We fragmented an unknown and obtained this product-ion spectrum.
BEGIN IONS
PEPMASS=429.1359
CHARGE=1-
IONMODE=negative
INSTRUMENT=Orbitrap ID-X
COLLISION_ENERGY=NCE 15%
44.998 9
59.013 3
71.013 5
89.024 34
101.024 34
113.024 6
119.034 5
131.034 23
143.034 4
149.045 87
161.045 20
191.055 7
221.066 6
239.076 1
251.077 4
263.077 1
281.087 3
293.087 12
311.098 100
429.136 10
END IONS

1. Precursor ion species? [M+HCOO]-
2. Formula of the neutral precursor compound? C13H24N2O11
3. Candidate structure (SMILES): C1(O)C(OCC2OC(OCN=[N+](C)[O-])C(O)C(O)C2O)OCC(O)C1O
4. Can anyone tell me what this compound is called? Macrozamin
